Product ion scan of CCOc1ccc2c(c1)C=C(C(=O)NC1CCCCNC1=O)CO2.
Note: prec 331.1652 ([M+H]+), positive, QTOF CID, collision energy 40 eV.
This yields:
91.0552[3%] | 119.0496[3%] | 131.0500[8%] | 147.0448[95%] | 159.0816[3%] | 175.0398[4%] | 175.0759[100%] | 203.0709[65%]
